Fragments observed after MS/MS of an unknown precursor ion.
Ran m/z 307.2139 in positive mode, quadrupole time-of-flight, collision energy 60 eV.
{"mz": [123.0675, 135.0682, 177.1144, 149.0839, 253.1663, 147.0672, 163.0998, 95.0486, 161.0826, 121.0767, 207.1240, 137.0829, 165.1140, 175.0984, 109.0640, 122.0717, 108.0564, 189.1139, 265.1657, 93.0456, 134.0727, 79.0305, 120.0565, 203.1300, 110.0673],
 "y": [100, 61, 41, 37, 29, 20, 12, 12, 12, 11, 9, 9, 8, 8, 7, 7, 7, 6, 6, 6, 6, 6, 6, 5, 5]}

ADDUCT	[M+H]+
FORMULA	C16H26N4O2
SMILES	c1(NCC2CC2)cc(N2CC(COC)OC(C)(C)C2)ncn1
NAME	N-(cyclopropylmethyl)-6-[6-(methoxymethyl)-2,2-dimethylmorpholin-4-yl]pyrimidin-4-amine
